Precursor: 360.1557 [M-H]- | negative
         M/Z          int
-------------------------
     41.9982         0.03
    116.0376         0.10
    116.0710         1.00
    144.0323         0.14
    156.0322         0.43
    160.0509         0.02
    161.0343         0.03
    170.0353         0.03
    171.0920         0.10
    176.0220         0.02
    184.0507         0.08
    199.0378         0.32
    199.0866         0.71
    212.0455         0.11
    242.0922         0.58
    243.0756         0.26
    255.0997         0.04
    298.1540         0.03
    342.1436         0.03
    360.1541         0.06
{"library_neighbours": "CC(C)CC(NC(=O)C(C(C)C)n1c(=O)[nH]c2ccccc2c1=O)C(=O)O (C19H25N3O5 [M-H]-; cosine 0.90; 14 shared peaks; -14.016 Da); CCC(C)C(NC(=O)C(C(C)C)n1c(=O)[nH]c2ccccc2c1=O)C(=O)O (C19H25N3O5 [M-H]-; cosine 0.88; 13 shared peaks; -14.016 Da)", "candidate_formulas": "C18H23N3O5 (-2.2 ppm), C17H26F2NO3P (+3.2 ppm), C11H29ClN5O4P (-4.4 ppm), C12H29Cl2N5O3 (-4.9 ppm); 31 CHNOPSFCl formulas within 5 ppm", "formula": "C18H23N3O5", "smiles": "n1(C(C(=O)NC(C(=O)O)C(C)C)C(C)C)c(=O)[nH]c2ccccc2c1=O", "instrument": "Orbitrap ID-X, MSn scans merged into one pseudo-MS2", "collision_energy": "stepped or merged NCE 20/30/40/60"}
